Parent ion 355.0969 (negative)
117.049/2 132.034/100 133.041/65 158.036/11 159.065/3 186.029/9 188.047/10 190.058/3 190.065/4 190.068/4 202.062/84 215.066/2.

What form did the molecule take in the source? [M-H]-. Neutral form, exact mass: 356.1040. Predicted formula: C18H17ClN4O2. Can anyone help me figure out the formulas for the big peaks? 133.041 C7H5N2O-. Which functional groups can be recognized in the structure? amide; secondary amine; benzene ring; piperazine; imidazole; aryl chloride. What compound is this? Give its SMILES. O=C(c1ccc2[nH]c(=O)[nH]c2c1)N1CCNC(c2ccccc2Cl)C1. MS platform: Bruker timsTOF Pro 2. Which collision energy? 60 eV. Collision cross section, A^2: 191.6.
